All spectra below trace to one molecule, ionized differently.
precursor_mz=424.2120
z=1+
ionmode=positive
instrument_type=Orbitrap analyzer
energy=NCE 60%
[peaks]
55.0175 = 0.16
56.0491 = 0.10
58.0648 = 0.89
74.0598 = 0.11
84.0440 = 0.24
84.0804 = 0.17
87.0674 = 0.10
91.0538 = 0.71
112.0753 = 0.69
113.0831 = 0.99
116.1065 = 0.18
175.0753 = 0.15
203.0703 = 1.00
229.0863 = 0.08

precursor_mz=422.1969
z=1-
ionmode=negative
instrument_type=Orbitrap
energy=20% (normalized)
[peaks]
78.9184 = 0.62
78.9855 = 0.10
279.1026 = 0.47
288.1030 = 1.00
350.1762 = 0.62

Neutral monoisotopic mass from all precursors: 423.2047 from 424.2120 as [M+H]+; 423.2042 from 422.1969 as [M-H]-.
formula	C25H29NO5
fragments	from the [M+H]+ precursor, 203.0703 C12H11O3+, 113.0831 C6H11NO+, 112.0753 C6H10NO+, 91.0538 C7H7+, 58.0648 C3H8N+
smiles	o1c(=O)c(Cc2ccccc2)c(C)c2c(OC(C)C(=O)NCCCOC)cc(C)cc12
